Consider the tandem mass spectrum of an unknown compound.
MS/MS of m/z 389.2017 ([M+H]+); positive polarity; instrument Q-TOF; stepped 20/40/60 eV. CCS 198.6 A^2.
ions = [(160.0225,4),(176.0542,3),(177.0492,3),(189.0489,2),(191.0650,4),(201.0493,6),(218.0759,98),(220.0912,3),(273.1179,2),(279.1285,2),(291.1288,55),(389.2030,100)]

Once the [M+H]+ adduct is accounted for, M = 389.2017 - 1.0073 = 388.1944 Da.
Of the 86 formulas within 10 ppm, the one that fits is C20H28N4O2S (+2.9 ppm, RDBE 9).
Major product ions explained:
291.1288 C14H19N4OS+, loss of C6H10O
218.0759 C11H12N3S+, loss of C9H17NO2
201.0493 C11H9N2S+, loss of C9H20N2O2
191.0650 C10H11N2S+, loss of C10H18N2O2
Proposed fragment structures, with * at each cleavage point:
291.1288 *CN(CCO*)Cc1nc(N)c2c3c(sc2n1)CCCC3
218.0759 *Cc1nc(N)c2c3c(sc2n1)CCCC3
201.0493 *Cc1nc(*)c2c3c(sc2n1)CCCC3
191.0650 *c1nc(*)c2c3c(sc2n1)CCCC3
The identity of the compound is C(c1nc(N)c2c3c(sc2n1)CCCC3)N1CCOC2(CCOCC2)CC1, formula C20H28N4O2S.
